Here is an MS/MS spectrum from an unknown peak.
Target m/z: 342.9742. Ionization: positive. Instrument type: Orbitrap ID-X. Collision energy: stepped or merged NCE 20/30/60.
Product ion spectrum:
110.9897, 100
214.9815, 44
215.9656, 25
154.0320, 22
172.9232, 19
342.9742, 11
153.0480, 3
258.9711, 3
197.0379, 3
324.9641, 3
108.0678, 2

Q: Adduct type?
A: [M+H]+
Q: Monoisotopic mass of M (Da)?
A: 341.9674
Q: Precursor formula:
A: C12H12BrN2O3S+
Q: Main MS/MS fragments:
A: 258.9711 C8H8BrN2O3+, 215.9656 C7H7BrNO2+, 214.9815 C7H8BrN2O+, 197.0379 C8H9N2O2S+, 172.9232 C5H2BrO2+, 154.0320 C7H8NOS+, 153.0480 C7H9N2S+, 110.9897 C5H3OS+
Q: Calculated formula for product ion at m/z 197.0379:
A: C8H9N2O2S+
Q: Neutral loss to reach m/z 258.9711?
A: C4H4S
Q: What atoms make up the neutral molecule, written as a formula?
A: C12H11BrN2O3S
Q: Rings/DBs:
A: 8
Q: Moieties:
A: amide, furan, thiophene, aryl bromide
Q: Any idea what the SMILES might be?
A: O=C(NCCNC(=O)c1cccs1)c1ccc(Br)o1
